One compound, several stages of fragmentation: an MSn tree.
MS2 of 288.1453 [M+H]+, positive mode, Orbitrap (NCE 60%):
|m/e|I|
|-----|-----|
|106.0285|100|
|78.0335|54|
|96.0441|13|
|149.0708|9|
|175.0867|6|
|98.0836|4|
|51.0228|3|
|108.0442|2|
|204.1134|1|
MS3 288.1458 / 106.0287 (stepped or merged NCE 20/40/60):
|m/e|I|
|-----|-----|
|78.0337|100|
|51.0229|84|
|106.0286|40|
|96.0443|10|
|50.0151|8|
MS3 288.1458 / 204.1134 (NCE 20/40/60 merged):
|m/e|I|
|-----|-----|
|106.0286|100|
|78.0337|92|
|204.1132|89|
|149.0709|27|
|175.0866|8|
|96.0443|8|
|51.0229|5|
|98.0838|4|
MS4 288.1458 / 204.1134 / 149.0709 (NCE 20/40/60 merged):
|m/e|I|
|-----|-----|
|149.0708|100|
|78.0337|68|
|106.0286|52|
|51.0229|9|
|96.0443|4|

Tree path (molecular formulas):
C14H18N5O2+, minus C8H14N4O gives C6H4NO+
C14H18N5O2+, minus C3H4N2O gives C11H14N3O+, minus C3H5N gives C8H9N2O+
1. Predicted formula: C14H17N5O2
2. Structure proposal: Cc1nc(CN2CCN(C(=O)c3cccnc3)CC2)no1
3. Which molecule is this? 1-[(5-methyl-1,2,4-oxadiazol-3-yl)methyl]-4-(pyridine-3-carbonyl)piperazine
